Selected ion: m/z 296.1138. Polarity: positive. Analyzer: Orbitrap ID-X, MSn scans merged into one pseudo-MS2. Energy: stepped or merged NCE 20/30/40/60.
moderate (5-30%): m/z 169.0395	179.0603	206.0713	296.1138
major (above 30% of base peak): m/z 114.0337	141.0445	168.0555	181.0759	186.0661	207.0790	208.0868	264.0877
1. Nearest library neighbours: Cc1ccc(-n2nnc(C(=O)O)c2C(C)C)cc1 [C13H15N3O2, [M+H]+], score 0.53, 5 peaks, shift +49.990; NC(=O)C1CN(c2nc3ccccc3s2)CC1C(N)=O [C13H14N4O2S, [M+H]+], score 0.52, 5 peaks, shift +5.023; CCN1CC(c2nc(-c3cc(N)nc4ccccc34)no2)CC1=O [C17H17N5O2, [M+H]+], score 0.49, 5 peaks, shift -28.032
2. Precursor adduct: [M+H]+
3. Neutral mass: 295.1069
4. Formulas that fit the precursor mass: C7H14F5N5O2 (-0.8 ppm), C15H13N5O2 (-1.4 ppm), C10H13F4N5O (+3.1 ppm), C14H17NO6 (+3.2 ppm), C9H19Cl2N7 (-4.7 ppm); 15 CHNOPSFCl formulas within 5 ppm
5. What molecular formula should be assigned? C15H13N5O2
6. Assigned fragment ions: 264.0877 C14H10N5O+
7. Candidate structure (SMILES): COCC#CCn1cnc2c(nnn2-c2ccccc2)c1=O
